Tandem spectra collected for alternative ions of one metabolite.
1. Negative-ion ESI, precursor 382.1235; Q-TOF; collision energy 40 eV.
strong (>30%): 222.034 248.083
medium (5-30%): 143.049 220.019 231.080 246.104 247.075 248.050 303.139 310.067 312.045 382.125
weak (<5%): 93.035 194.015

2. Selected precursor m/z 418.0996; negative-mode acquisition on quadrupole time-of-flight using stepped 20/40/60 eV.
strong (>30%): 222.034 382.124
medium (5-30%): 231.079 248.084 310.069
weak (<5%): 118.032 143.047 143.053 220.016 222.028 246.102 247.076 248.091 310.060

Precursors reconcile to 383.1308 from 382.1235 as [M-H]-; 383.1302 from 418.0996 as [M+Cl]-.
formula: C20H21N3O3S
fragments: from the [M-H]- precursor, 312.045 C15H10N3O3S-, 310.067 C16H12N3O2S-, 248.083 C15H10N3O-, 222.034 C9H8N3O2S-, 220.019 C9H6N3O2S-
smiles: CS(=O)(=O)c1ccc2ncnc(NCc3ccccc3OC3CCC3)c2c1
